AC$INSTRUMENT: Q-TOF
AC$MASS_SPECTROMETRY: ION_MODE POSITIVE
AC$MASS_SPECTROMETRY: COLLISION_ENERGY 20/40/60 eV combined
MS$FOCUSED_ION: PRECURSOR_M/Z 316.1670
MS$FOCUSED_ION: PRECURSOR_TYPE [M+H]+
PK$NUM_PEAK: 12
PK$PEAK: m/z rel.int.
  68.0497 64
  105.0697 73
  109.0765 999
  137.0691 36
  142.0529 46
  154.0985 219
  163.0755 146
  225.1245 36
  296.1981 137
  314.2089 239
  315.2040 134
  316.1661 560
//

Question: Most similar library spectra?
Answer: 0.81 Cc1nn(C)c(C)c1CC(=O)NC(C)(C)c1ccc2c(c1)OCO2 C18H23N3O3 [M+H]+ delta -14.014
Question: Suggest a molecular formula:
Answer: C17H21N3O3
Question: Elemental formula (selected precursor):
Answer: C17H22N3O3+
Question: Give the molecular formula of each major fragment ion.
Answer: 163.0755 C10H11O2+, 154.0985 C7H12N3O+, 109.0765 C6H9N2+
Question: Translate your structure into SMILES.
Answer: Cc1n[nH]c(C)c1CC(=O)NC(C)(C)c1ccc2c(c1)OCO2
Question: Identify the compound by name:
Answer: N-[2-(1,3-dioxaindan-5-yl)propan-2-yl]-2-(3,5-dimethyl-1H-pyrazol-4-yl)acetamide
